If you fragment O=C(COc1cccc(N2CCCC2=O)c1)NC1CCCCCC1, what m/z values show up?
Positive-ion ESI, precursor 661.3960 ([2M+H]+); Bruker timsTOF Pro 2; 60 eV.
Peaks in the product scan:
178.087 67
190.087 28
217.099 6
218.081 37
235.108 100
Ion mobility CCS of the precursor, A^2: 256.0
